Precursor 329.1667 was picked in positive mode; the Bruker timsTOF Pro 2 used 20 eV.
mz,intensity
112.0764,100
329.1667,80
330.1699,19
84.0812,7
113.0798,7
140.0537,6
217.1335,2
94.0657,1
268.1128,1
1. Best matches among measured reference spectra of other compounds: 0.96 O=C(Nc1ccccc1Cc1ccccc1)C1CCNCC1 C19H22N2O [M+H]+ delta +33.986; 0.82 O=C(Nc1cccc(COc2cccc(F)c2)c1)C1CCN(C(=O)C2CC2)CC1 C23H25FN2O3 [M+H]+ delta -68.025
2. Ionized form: [M+H]+
3. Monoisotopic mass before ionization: 328.1587
4. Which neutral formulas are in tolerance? C19H21FN2O2 (+2.2 ppm), C17H26FO3P (-2.9 ppm), C15H27ClF2O3 (-6.9 ppm); 42 CHNOPSFCl formulas within 10 ppm
5. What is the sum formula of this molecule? C19H21FN2O2
6. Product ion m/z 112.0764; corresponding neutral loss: C13H12FNO
7. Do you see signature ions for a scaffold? 84.0812 = tetrahydropyridinium (piperidine type)
8. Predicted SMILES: O=C(Nc1cccc(COc2cccc(F)c2)c1)C1CCNCC1
